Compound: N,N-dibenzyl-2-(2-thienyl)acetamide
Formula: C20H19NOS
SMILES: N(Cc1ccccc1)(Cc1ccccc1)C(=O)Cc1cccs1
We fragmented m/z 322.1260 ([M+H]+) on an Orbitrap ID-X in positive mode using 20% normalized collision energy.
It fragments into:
79.0540,3 = C6H7+
91.0541,100 = C7H7+
106.0650,16 = C7H8N+
107.0490,17
120.0806,12 = C8H10N+
125.0055,4 = C6H5OS+
126.0371,6 = C6H8NS+
175.0578,4
181.1012,28 = C14H13+
199.0424,4
217.0530,10
322.1261,87 = C20H20NOS+
